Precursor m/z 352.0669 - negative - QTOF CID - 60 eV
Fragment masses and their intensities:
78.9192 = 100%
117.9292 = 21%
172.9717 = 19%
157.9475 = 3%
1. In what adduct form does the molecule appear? [M-H]-
2. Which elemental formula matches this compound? C15H20BrN3O2
3. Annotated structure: CCc1n[nH]c(C(=O)N2CC3(CCCO3)C2C2CC2)c1Br
